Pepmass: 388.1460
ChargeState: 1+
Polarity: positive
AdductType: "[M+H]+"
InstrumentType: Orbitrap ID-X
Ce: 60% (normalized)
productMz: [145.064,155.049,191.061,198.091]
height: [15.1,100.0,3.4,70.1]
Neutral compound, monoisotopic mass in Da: 387.1383
Annotated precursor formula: C23H19FN3O2+
Main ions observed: 198.091 C13H12NO+, 155.049 C11H7O+
What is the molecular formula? C23H18FN3O2
Total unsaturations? 16
SMILES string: c1(C(=O)NCCOc2ccc(-c3ccc(F)cc3)nn2)ccc2ccccc2c1
